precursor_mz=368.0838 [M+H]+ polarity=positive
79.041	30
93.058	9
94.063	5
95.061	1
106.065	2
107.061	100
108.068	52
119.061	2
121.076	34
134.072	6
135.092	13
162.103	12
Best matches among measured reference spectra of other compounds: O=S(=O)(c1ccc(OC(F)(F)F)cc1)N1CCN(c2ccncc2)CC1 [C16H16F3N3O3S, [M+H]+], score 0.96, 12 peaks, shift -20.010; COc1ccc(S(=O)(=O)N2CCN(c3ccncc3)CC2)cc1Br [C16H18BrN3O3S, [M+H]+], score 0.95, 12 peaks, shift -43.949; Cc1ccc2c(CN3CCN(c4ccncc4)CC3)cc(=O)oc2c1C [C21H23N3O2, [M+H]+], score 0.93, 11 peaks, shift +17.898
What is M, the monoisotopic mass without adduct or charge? 367.0757
What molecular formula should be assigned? C16H18ClN3O3S
Write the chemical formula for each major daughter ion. 135.092 C8H11N2+; 121.076 C7H9N2+; 108.068 C6H8N2+; 107.061 C6H7N2+; 79.041 C5H5N+
In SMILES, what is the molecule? c1(N2CCN(S(=O)(=O)c3ccc(OC)c(Cl)c3)CC2)ccncc1
Instrument: Bruker timsTOF Pro 2
Which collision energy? 60 eV
CCS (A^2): 188.1
